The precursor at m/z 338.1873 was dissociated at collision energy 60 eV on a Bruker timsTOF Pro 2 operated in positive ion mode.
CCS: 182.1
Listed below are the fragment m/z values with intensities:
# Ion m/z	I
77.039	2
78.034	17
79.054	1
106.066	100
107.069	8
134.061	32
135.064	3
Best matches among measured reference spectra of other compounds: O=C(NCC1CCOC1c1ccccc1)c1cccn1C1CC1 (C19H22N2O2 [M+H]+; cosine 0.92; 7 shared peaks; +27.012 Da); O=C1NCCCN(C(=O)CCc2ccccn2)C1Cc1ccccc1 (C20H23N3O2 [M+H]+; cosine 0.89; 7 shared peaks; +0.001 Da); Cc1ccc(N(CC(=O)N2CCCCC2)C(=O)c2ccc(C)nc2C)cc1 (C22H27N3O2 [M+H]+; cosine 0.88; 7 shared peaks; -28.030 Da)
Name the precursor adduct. [M+H]+
Molecular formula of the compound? C20H23N3O2
Major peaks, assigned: 134.061 C8H8NO+, 106.066 C7H8N+, 78.034 C5H4N+
Which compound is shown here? N-cyclopropyl-3-phenyl-2-[3-(pyridin-2-yl)propanamido]propanamide
Proposed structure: O=C(CCc1ccccn1)NC(Cc1ccccc1)C(=O)NC1CC1
